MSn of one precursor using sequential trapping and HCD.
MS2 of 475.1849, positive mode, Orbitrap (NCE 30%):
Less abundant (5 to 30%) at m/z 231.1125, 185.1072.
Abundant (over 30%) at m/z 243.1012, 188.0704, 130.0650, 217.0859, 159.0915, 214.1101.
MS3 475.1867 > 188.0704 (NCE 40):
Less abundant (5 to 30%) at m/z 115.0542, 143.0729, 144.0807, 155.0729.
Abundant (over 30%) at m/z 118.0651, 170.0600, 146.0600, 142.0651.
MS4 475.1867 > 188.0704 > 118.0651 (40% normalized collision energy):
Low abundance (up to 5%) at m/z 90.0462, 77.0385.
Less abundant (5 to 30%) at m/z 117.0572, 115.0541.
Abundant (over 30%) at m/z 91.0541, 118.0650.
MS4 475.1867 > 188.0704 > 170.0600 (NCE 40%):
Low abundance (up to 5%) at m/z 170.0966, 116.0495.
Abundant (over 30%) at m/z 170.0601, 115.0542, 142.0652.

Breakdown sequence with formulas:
C27H27N2O6+ -(C16H17NO4)-> C11H10NO2+ -(C3H2O2)-> C8H8N+
C27H27N2O6+ -(C16H17NO4)-> C11H10NO2+ -(H2O)-> C11H8NO+
ADDUCT: [M+H]+
FORMULA: C27H26N2O6
NAME: EiM07-17202
SMILES: Cc1cc(OC(C)C(=O)NC(Cc2c[nH]c3ccccc23)C(=O)O)c2c3c(c(=O)oc2c1)CCC3
